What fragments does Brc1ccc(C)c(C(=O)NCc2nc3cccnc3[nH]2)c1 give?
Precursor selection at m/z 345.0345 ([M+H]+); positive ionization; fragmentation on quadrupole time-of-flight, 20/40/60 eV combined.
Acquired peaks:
**high [30-100%]** 132.056	168.965	196.960	345.035
**mid [5-30%]** 89.039	90.047	105.045
**low [0-5%]** 78.035	103.030	327.025
CCS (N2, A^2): 177.7
